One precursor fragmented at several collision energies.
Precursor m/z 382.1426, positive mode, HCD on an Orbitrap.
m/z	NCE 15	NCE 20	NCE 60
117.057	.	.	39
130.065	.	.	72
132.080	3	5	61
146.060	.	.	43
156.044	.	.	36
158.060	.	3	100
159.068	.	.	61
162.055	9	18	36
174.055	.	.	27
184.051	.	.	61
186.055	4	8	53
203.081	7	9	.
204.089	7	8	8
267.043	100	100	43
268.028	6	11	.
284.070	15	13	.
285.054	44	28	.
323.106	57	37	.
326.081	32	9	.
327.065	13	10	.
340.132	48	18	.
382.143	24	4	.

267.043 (C11H11N2O4S+) is most intense at low collision energy but is overtaken by 158.060 (C10H8NO+) at high collision energy.
Precursor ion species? [M+H]+
Assign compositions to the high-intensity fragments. 340.132 C15H22N3O4S+; 326.081 C13H16N3O5S+; 323.106 C15H19N2O4S+; 284.070 C11H14N3O4S+; 267.043 C11H11N2O4S+; 186.055 C11H8NO2+; 159.068 C10H9NO+; 158.060 C10H8NO+
What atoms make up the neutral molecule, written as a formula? C17H23N3O5S
Proposed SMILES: COc1ccc(-c2c(C)noc2NC(C)=O)cc1S(=O)(=O)NC(C)(C)C
Name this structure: N-{4-[3-(TERT-BUTYLSULFAMOYL)-4-METHOXYPHENYL]-3-METHYL-1,2-OXAZOL-5-YL}ACETAMIDE
